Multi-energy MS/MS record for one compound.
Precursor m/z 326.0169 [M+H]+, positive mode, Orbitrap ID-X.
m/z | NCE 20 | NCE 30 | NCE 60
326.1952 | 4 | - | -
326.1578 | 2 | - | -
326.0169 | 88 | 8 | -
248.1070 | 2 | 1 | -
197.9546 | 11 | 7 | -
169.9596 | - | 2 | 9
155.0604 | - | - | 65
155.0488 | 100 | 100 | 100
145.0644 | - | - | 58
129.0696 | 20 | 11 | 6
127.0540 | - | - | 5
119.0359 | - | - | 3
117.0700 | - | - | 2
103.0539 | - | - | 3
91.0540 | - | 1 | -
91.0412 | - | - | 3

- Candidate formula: C17H12BrNO
- Connectivity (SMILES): c1(C(=O)Nc2ccccc2Br)cccc2ccccc12
